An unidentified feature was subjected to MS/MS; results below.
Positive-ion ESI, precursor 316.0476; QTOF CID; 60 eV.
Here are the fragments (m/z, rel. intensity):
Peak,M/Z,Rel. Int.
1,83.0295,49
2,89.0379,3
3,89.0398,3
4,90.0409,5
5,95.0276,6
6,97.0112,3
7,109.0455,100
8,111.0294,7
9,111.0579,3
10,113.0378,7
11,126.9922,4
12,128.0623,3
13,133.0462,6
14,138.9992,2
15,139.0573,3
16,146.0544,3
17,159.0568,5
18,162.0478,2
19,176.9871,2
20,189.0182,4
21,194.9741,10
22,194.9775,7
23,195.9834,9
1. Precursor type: [M+H]+
2. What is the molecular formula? C13H14FNO3S2
3. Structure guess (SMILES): COc1ccc(F)cc1CN(C)S(=O)(=O)c1cccs1
